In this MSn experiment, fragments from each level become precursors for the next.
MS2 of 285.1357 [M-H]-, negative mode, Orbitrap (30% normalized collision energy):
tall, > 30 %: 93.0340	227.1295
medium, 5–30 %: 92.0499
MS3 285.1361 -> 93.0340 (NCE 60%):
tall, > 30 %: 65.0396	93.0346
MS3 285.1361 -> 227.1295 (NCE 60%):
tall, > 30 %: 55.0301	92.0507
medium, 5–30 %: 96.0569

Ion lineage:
C15H17N4O2- -(C9H12N4O)-> C6H5O-
C15H17N4O2- -(C2H2O2)-> C13H15N4-
Formula	C15H18N4O2
Smiles	Cc1nc2n(n1)CC(NC(=O)COc1ccccc1)CC2
